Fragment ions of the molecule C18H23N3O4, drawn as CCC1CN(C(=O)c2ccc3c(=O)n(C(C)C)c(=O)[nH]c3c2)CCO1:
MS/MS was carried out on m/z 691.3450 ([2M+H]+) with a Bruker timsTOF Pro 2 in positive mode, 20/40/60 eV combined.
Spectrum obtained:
STRONG [above 30% of base peak]:
231.076 346.176
MEDIUM [5-30%]:
275.103
WEAK [below 5%]:
189.030
CCS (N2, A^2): 265.1
